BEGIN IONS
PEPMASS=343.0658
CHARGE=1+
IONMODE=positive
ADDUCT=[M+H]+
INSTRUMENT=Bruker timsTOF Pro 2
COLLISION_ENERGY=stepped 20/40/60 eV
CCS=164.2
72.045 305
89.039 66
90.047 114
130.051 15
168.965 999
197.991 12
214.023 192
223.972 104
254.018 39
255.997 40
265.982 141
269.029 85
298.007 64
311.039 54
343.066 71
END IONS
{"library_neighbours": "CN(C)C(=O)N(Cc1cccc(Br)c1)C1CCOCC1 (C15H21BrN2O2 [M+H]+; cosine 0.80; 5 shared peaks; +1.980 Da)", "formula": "C14H19BrN2O3", "precursor_ion": "C14H20BrN2O3+", "groups": "ester; methoxy; urea; benzene ring; aryl bromide", "smiles": "C(c1cccc(Br)c1)N(CCC(=O)OC)C(=O)N(C)C"}
